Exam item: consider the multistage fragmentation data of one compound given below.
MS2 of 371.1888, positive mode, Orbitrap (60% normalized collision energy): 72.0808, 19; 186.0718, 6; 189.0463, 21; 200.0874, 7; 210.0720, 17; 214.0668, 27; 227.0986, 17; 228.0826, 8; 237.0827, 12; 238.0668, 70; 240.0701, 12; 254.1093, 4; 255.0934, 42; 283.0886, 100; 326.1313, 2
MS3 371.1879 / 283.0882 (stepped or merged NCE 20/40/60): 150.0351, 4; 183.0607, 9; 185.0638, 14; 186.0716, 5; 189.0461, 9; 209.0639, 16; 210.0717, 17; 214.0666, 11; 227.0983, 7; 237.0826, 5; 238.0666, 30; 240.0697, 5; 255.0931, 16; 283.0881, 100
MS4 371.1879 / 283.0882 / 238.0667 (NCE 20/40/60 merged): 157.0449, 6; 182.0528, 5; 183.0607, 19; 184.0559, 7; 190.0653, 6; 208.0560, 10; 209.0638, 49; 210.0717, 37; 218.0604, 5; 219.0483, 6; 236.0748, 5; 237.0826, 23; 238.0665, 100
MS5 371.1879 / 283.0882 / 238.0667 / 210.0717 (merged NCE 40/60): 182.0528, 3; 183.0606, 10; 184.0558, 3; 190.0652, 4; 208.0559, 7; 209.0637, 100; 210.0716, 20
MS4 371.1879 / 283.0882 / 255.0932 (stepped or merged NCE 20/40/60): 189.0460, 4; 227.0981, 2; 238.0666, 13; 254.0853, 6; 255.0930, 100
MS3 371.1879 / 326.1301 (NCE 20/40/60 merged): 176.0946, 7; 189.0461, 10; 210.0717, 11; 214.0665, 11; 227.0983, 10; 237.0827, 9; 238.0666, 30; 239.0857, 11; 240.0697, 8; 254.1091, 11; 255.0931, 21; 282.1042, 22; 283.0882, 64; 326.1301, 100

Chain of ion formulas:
C20H24FN4O2+, minus C4H12N2 gives C16H12FN2O2+, minus CH3NO gives C15H9FNO+, minus CO gives C14H9FN+
C20H24FN4O2+, minus C4H12N2 gives C16H12FN2O2+, minus CO gives C15H12FN2O+
C20H24FN4O2+, minus C2H7N gives C18H17FN3O2+
{"adduct": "[M+H]+", "formula": "C20H23FN4O2", "smiles": "c1cc(F)cc2c1NC(=O)C2=Cc1[nH]c(C)c(C(=O)NCCNCC)c1C", "name": "N-Desethyl Sunitinib"}
